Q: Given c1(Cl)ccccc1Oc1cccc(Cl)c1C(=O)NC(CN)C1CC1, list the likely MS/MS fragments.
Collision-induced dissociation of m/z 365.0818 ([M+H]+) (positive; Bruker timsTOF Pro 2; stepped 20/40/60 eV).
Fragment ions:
High at m/z 348.056; 264.982; 173.016.
Mid at m/z 365.082; 263.998; 230.013; 229.008; 202.018; 84.081.
Low at m/z 282.009; 201.011.
